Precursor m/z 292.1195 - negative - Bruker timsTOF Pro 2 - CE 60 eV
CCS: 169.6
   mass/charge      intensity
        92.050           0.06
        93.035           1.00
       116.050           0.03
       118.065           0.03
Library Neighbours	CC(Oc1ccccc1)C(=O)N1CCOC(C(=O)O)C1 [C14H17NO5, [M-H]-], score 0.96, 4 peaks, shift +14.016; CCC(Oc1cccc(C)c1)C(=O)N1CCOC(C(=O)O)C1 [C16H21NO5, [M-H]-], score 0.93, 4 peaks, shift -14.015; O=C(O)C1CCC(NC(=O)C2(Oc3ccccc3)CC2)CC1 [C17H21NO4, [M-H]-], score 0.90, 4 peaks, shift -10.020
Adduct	[M-H]-
Neutral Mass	293.1263
Candidate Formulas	C15H19NO5 (+1.5 ppm), C8H17ClFN9 (-4.0 ppm), C10H20ClN5O3 (+4.5 ppm), C10H19F4NO4 (+6.0 ppm), C15H20ClN3O (-9.3 ppm); 22 CHNOPSFCl formulas within 10 ppm
Formula	C15H19NO5
Fragments	93.035 C6H5O-; 92.050 C6H6N-
Name	2-[4-(2-phenoxypropanoyl)morpholin-3-yl]acetic acid
Smiles	CC(Oc1ccccc1)C(=O)N1CCOCC1CC(=O)O
